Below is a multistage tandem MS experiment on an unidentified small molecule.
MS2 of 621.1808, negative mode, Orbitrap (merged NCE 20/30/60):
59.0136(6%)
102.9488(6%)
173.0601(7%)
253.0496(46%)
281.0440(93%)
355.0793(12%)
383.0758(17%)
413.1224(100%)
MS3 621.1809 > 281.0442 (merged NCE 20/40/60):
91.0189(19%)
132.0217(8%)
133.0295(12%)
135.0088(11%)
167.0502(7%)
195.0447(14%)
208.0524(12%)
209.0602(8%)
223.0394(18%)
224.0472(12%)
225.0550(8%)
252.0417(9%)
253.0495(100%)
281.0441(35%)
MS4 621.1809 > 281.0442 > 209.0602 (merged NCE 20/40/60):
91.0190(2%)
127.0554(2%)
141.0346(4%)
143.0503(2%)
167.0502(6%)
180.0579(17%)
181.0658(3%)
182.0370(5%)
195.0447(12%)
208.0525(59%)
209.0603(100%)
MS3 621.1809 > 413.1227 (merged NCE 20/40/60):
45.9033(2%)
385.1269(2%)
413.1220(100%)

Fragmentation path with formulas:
C29H33O15- -(C13H24O10)-> C16H9O5- -(C2O3)-> C14H9O2-
C29H33O15- -(C7H12O7)-> C22H21O8-
1. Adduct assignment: [M+HCOO]-
2. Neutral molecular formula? C28H32O13
3. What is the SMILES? COc1cc(C2c3cc4c(c(OC5OC(CO)C(O)C(O)C5O)c3CC3COC(=O)C32)OCO4)cc(OC)c1OC
4. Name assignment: (-)-beta-Peltatin-5-o-beta-D-glucopyranoside
5. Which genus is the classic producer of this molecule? Podophyllum
